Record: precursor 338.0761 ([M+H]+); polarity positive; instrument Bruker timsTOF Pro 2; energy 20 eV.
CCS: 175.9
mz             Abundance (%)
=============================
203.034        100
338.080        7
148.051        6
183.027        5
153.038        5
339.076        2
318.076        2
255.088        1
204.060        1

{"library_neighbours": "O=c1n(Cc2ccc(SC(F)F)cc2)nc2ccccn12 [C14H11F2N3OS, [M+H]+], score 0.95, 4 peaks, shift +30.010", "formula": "C15H13F2N3O2S", "fragments": "203.034 C9H9F2OS+; 183.027 C9H8FOS+", "rdbe": "10", "smiles": "COc1cc(Cn2nc3ccccn3c2=O)ccc1SC(F)F"}
